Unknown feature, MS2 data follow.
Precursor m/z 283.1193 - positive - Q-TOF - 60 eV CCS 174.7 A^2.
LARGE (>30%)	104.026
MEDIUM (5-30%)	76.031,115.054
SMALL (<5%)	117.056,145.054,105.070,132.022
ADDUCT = [M+H]+
PRECURSOR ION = C15H15N4O2+
FRAGMENTS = 117.056 C8H7N+, 104.026 C5H2N3+, 76.031 C6H4+
FORMULA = C15H14N4O2
SMILES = O=C(Nc1cnccn1)c1ccc(C(=O)NC2CC2)cc1
